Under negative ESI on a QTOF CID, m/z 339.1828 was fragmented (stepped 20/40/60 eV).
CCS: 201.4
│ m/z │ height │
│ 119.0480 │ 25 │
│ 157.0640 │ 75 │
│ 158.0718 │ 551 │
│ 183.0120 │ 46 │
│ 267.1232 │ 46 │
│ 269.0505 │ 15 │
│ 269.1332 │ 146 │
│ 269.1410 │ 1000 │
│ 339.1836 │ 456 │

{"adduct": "[M-H]-", "neutral_mass": "340.1899", "formula": "C19H24N4O2", "smiles": "c1cc(-c2ncc[nH]2)ccc1NC(=O)C1CCCCN1C(=O)CCC"}
